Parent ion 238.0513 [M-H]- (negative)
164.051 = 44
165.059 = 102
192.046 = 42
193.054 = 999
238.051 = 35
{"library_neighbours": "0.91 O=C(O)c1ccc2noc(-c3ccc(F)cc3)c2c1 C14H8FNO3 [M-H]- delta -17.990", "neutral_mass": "239.0582", "formula": "C14H9NO3", "smiles": "O=C(O)c1ccc2noc(-c3ccccc3)c2c1", "name": "3-phenyl-2,1-benzoxazole-5-carboxylic acid", "instrument": "Bruker timsTOF Pro 2", "collision_energy": "stepped 20/40/60 eV", "ccs": "157.3"}
